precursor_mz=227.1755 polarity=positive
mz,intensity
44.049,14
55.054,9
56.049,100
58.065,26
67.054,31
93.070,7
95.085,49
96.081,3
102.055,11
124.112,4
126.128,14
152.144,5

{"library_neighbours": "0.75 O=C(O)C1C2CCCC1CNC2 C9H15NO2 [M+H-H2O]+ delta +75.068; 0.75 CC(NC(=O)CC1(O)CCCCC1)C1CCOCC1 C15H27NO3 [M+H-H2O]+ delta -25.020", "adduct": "[M+H]+", "candidate_formulas": "C12H22N2O2 (+0.4 ppm)", "formula": "C12H22N2O2", "smiles": "C1CCCC2(C1)CN(C)CCN2CC(=O)O", "instrument": "Orbitrap ID-X", "collision_energy": "NCE 60%"}
